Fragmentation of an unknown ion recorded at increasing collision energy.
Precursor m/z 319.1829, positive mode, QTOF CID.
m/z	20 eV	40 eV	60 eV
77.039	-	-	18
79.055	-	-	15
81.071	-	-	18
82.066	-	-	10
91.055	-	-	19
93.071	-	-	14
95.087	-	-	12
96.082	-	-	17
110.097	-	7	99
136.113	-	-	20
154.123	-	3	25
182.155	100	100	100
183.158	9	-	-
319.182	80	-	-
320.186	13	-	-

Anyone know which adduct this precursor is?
[M+H]+
Which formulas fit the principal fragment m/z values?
182.155 C11H20NO+, 154.123 C9H16NO+, 110.097 C7H12N+, 96.082 C6H10N+, 95.087 C7H11+, 82.066 C5H8N+, 81.071 C6H9+
What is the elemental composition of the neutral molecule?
C18H23FN2O2
Best-matching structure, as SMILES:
Fc1ccc2nc(CN3CCCC(CC4CCOC4)C3)oc2c1
